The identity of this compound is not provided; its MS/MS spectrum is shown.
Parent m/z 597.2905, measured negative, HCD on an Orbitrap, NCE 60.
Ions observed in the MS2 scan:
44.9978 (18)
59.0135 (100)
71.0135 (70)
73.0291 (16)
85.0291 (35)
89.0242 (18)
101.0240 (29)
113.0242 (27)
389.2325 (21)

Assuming [M+HCOO]-, subtracting the adduct gives 597.2905 - 44.9982 = 552.2923 Da for the neutral.
Mass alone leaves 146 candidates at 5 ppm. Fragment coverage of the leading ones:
C34H40N4OS 0.0 ppm, 100%
C26H36N10O4 +0.4 ppm, 100%
C29H44O10 -2.1 ppm, 100%
Candidate C29H44O10 preferred (-2.1 ppm, RDBE 8); candidates such as C26H36N10O4 achieve the same coverage only with more heteroatom kinds.
Fragment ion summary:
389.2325 C23H33O5-, loss of C7H12O7
113.0242 C5H5O3-, loss of C25H40O9; hexuronic-acid or hexose ring fragment
101.0240 C4H5O3-, loss of C26H40O9
89.0242 C3H5O3-, loss of C27H40O9
85.0291 C4H5O2-, loss of C26H40O10
73.0291 C3H5O2-, loss of C27H40O10
71.0135 C3H3O2-, loss of C27H42O10
59.0135 C2H3O2-, loss of C28H42O10; acetate or sugar cross-ring ion
44.9978 CHO2-, loss of C29H44O10
Result: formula C29H44O10, SMILES CC12CCC(OC3OC(CO)C(O)C(O)C3O)CC1(O)CCC1C2CCC2(C)C(C3=CC(=O)OC3)CCC12O
Predicted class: Steroid lactones
Most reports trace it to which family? Apocynaceae
